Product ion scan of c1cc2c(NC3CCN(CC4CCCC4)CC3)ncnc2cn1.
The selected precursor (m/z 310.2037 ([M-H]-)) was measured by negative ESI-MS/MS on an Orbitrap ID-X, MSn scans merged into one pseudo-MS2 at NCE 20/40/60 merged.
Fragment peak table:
| m/z | intensità | assegnazione |
| ----- | ----- | ----- |
| 41.014 | 6 |  |
| 91.030 | 4 |  |
| 118.041 | 49 |  |
| 143.036 | 20 | C7H3N4- |
| 144.057 | 57 | C8H6N3- |
| 145.052 | 93 | C7H5N4- |
| 171.068 | 60 | C9H7N4- |
| 310.204 | 100 | C18H24N5- |
